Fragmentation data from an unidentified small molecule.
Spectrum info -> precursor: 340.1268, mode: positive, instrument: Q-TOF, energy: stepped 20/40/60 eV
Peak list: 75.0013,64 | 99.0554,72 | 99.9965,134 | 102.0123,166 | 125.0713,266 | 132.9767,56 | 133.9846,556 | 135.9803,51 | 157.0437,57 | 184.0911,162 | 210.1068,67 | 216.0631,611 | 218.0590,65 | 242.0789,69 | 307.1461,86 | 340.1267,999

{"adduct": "[M+H]+", "formula": "C14H21N5OS2", "smiles": "C(C)(Sc1nnc(NC2CCCCC2)s1)c1nnc(CC)o1"}
